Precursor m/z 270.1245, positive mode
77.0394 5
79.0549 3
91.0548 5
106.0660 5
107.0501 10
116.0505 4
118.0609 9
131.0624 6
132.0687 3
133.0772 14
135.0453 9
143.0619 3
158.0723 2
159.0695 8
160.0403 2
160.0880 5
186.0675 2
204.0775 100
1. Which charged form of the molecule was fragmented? [M+H]+
2. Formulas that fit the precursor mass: C15H15N3O2 (+3.0 ppm), C7H19N5O4S (+5.4 ppm), C10H21FNO4P (-7.4 ppm); 18 CHNOPSFCl formulas within 10 ppm
3. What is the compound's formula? C15H15N3O2
4. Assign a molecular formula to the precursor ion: C15H16N3O2+
5. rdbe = 10
6. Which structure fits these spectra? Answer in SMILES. CC#CCCOC(=O)c1ccc(-n2cncn2)c(C)c1
7. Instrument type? Bruker timsTOF Pro 2
8. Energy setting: 40 eV
9. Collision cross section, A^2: 177.3
